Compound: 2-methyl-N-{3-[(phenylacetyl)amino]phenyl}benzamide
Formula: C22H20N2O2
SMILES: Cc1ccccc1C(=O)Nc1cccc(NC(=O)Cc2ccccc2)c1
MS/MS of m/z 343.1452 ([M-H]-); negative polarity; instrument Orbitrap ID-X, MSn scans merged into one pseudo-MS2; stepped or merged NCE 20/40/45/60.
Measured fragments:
41.9983 (14), 91.0550 (8), 117.0345 (12), 133.0407 (15), 159.0198 (15), 225.1029 (59), 251.0822 (100), 343.1445 (60)
